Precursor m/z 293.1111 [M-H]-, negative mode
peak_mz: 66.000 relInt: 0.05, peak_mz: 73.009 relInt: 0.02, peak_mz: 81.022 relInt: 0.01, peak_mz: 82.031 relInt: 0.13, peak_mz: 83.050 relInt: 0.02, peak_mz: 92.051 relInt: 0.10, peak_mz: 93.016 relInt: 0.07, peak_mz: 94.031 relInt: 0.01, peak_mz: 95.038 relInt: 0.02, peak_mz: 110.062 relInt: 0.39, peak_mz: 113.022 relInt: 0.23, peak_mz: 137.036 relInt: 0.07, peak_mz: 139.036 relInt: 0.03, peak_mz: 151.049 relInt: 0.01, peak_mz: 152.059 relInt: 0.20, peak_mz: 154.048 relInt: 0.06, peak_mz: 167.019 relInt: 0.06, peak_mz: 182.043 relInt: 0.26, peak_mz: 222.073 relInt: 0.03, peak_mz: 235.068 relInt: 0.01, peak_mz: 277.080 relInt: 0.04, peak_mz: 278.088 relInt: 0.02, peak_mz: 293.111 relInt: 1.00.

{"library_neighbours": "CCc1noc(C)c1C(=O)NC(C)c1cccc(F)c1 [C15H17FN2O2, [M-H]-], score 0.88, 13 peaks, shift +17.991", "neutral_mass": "294.1180", "candidate_formulas": "C15H16F2N2O2 (+1.3 ppm), C12H20ClF5 (+3.4 ppm), C17H23ClS (-8.6 ppm), C21H14N2 (+9.1 ppm), C13H15F5N2 (+9.6 ppm); 30 CHNOPSFCl formulas within 10 ppm", "formula": "C15H16F2N2O2", "fragments": "182.043 C9H6F2NO-; 167.019 C8H3F2NO-; 152.059 C7H8N2O2-; 137.036 C6H5N2O2-; 113.022 C6H3F2-", "smiles": "Cc1onc(CC)c1C(=O)NC(C)c1ccc(F)c(F)c1", "name": "N-[1-(3,4-difluorophenyl)ethyl]-3-ethyl-5-methyl-1,2-oxazole-4-carboxamide", "instrument": "Bruker timsTOF Pro 2", "collision_energy": "20/40/60 eV combined", "ccs": "166.7"}
